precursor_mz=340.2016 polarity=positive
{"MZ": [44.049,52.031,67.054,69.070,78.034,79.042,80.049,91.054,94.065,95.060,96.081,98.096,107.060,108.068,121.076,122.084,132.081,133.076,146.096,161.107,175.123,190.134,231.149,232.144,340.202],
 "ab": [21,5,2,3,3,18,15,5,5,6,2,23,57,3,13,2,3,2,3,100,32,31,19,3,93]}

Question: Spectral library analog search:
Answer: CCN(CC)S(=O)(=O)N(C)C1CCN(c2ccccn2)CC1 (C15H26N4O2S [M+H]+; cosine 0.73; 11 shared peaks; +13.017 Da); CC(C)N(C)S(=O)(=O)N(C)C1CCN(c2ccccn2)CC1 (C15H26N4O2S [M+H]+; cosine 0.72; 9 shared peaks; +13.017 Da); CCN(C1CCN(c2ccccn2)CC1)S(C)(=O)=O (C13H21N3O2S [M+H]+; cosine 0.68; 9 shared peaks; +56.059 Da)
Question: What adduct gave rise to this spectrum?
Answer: [M+H]+
Question: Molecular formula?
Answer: C20H25N3O2
Question: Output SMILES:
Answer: Cc1ccccc1OCC(=O)NCC1CCN(c2ccncc2)CC1
Question: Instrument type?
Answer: Orbitrap ID-X, MSn scans merged into one pseudo-MS2
Question: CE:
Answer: merged NCE 15/20/40/45/60
